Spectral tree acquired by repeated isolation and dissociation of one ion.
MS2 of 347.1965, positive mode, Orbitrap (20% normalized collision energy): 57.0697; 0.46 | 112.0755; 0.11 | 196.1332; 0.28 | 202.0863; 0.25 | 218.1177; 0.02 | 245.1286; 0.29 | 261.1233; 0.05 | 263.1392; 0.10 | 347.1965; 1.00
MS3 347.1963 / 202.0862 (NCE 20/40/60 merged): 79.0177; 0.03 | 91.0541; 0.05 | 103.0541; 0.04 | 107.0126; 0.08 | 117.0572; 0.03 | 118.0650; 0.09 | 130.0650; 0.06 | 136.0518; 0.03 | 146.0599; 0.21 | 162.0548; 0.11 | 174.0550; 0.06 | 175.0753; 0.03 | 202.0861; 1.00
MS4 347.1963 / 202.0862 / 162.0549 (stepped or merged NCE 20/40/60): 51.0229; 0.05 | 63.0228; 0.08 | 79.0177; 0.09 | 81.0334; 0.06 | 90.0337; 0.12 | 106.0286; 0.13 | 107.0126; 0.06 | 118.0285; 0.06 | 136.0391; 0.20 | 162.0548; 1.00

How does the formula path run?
C19H27N2O4+, minus C7H15NO2 gives C12H12NO2+, minus C3H4 gives C9H8NO2+
ADDUCT: [M+H]+
FORMULA: C19H26N2O4
SMILES: CC(C)(C)C(=O)N1CCC(C(=O)Nc2ccc3c(c2)OCCO3)CC1
